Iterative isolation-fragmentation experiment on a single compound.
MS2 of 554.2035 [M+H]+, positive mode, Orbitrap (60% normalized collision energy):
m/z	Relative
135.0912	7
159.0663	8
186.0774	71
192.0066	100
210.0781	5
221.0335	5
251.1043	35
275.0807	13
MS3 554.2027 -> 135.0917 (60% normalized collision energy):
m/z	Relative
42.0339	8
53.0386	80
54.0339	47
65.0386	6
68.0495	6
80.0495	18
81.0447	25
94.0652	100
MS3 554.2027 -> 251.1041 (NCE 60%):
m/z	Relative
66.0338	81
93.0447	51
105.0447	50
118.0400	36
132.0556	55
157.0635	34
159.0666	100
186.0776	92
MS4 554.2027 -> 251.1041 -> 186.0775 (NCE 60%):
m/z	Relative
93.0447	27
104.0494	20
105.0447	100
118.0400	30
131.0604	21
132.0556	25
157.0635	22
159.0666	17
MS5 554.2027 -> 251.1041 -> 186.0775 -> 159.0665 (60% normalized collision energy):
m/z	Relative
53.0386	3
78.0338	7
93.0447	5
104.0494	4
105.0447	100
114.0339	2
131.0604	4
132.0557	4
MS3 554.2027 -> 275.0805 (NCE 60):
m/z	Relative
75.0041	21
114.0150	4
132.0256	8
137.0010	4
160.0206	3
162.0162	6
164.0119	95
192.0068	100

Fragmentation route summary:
C26H24F4N9O+ -(C18H13F4N7O)-> C8H11N2+
C26H24F4N9O+ -(C14H13N7)-> C12H11F4N2O+
FORMULA	C26H23F4N9O
SMILES	N#CCC1(n2cc(-c3ncnc4[nH]ccc34)cn2)CN(C2CCN(C(=O)c3ccnc(C(F)(F)F)c3F)CC2)C1
NAME	Itacitinib
